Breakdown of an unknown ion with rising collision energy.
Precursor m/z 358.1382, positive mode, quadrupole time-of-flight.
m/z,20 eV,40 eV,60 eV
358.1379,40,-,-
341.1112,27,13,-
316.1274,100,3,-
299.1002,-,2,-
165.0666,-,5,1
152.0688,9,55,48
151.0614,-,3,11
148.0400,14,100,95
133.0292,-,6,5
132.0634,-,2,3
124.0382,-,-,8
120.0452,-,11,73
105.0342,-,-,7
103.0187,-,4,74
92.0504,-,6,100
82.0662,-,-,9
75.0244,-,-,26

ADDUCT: [M+H]+
FORMULA: C16H18F3N3O3
SMILES: CC(=O)N1CC(NC(=O)c2cccc(C(N)=O)c2)CCC1C(F)(F)F
NAME: N1-[1-acetyl-6-(trifluoromethyl)piperidin-3-yl]benzene-1,3-dicarboxamide
